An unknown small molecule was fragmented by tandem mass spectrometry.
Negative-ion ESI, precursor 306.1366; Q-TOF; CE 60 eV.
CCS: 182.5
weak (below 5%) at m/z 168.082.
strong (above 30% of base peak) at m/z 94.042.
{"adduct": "[M-H]-", "neutral_mass": "307.1433", "precursor_ion": "C17H16N5O-", "fragments": "94.042 C4H4N3-", "formula": "C17H17N5O", "rdbe": "12", "groups": "amide, benzene ring, pyridine", "smiles": "Cc1ccc(-c2cncc(C(=O)NC(C)c3nc[nH]n3)c2)cc1"}
